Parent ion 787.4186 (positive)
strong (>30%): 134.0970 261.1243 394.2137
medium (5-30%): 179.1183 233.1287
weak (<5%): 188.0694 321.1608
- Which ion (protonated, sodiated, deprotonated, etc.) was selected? [2M+H]+
- Molecule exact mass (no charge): 393.2052
- Best-fit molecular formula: C23H27N3O3
- From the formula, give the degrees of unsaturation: 12
- What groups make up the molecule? amide; lactam; benzene ring
- Give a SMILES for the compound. CCc1ccccc1N1CC(C(=O)Nc2ccc(CC(=O)N(C)C)cc2)CC1=O
- Which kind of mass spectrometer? Bruker timsTOF Pro 2
- Which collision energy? 60 eV
- Collision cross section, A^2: 283.4
